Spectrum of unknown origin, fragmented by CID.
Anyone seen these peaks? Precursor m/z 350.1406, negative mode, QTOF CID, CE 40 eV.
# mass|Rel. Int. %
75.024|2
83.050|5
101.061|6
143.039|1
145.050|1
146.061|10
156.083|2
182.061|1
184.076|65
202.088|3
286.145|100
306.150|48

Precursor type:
[M-H]-
Give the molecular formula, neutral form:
C18H22FNO5
What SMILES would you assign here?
O=C(O)c1ccc(C(=O)N2CCC(OCC3CCOC3)CC2)c(F)c1
